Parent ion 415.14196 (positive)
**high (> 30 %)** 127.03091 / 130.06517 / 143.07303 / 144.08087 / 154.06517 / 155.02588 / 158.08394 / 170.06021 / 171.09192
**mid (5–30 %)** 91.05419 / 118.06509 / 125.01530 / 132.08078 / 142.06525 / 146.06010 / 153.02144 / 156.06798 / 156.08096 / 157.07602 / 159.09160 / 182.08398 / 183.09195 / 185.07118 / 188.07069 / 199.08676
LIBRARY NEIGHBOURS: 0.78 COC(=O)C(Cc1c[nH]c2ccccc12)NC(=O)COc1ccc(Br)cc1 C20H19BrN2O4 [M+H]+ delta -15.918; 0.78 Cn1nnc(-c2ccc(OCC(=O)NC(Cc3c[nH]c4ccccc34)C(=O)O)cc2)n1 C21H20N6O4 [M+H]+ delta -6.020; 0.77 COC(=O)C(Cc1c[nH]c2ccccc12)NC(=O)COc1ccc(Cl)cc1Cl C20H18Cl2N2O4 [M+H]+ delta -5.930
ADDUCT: [M+H]+
CANDIDATE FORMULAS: C13H24F6N4S2 (+0.1 ppm), C22H23ClN2O4 (+0.1 ppm), C13H24F5N2O5P (+0.9 ppm), C16H27FO9S (-3.1 ppm); 93 CHNOPSFCl formulas within 5 ppm
FORMULA: C22H23ClN2O4
PRECURSOR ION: C22H24ClN2O4+
FRAGMENTS: 171.09192 C11H11N2+, 170.06021 C11H8NO+, 158.08394 C10H10N2+, 144.08087 C10H10N+, 130.06517 C9H8N+
RDBE: 12
SMILES: Cc1cc(OCC(=O)NC(Cc2c[nH]c3ccccc23)C(=O)OCC)ccc1Cl
INSTRUMENT: Orbitrap ID-X
COLLISION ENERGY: NCE 60%
